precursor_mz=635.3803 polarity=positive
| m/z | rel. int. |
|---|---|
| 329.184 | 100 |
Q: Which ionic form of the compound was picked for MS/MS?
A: [2M+Na]+
Q: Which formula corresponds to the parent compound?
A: C17H26N2O3
Q: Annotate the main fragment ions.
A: 329.184 C17H26N2NaO3+
Q: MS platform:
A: Bruker timsTOF Pro 2
Q: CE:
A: 40 eV
Q: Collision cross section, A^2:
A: 265.9
